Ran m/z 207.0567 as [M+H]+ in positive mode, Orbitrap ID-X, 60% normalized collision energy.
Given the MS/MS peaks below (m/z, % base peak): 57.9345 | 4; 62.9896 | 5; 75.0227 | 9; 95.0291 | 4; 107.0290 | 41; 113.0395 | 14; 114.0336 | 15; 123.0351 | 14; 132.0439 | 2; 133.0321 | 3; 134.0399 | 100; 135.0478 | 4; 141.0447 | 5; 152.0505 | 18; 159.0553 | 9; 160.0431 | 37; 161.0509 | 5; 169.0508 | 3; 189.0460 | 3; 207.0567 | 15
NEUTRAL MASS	206.0492
FORMULA	C10H7FN2O2
PRECURSOR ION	C10H8FN2O2+
FRAGMENTS	160.0431 C9H5FN2+; 159.0553 C9H7N2O+; 75.0227 C6H3+
SMILES	c1(C(=O)O)ccn(-c2ccc(F)cc2)n1
